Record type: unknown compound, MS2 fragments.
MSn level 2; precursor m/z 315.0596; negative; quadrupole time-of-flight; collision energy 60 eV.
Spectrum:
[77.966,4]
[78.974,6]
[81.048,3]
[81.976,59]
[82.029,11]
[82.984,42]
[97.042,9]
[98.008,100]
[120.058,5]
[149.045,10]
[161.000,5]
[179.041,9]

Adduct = [M-H]-
Formula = C11H16N4O3S2
Groups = aniline nitrogen; sulfonamide; thiazole
Smiles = Cc1cnc(C(C)(C)NS(=O)(=O)c2c(N)noc2C)s1
